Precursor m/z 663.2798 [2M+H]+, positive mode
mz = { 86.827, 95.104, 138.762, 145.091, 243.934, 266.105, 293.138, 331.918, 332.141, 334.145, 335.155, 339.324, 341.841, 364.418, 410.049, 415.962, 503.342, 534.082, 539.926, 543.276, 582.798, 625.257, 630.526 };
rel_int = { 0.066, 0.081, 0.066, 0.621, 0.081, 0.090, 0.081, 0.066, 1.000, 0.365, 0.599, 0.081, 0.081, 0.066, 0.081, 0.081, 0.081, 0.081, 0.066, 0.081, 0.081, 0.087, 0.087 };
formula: C17H21N3O2S
smiles: CCC(C)n1cnc(S(=O)(=O)N2CC3(CC3)c3ccccc32)c1
instrument: Bruker timsTOF Pro 2
collision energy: 40 eV
ccs: 240.8
